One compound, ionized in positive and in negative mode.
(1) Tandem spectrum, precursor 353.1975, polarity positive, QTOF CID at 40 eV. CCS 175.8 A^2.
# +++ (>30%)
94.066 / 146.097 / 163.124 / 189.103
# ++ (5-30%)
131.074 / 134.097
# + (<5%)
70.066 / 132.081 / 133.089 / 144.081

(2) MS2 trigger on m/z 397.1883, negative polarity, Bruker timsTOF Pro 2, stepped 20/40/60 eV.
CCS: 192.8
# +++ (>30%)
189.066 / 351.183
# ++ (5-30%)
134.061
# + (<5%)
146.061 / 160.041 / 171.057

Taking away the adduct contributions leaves 352.1902 from 353.1975 as [M+H]+; 352.1901 from 397.1883 as [M+HCOO]-.
{"formula": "C20H24N4O2", "fragments": "from the [M+H]+ precursor, 189.103 C11H13N2O+, 163.124 C10H15N2+, 146.097 C10H12N+, 134.097 C9H12N+, 94.066 C6H8N+", "smiles": "Cc1cccc(C2CCCN2C(=O)NCCc2cccc(C(N)=O)c2)n1"}
